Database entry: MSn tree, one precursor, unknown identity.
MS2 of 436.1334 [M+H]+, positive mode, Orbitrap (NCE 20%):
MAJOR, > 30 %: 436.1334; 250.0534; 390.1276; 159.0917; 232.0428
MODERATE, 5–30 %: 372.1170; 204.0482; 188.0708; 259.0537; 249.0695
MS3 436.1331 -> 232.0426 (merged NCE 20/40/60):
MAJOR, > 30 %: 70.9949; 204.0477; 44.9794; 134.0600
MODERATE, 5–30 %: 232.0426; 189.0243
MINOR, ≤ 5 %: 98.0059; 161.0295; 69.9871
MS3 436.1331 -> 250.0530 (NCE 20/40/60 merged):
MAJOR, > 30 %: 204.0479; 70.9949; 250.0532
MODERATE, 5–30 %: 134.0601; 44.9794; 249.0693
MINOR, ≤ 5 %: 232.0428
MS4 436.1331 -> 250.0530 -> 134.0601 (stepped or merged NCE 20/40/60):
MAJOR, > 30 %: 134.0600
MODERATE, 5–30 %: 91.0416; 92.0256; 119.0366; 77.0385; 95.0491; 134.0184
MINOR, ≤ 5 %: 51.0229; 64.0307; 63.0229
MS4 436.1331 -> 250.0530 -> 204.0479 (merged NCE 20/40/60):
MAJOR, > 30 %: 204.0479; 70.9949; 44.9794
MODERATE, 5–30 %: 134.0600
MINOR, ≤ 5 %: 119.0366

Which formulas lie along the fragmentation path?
C23H22N3O4S+ -(C11H12N2O2)-> C12H10NO2S+
Q: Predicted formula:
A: C23H21N3O4S
Q: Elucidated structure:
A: COc1cccc(-c2nc(CC(=O)NC(Cc3c[nH]c4ccccc34)C(=O)O)cs2)c1
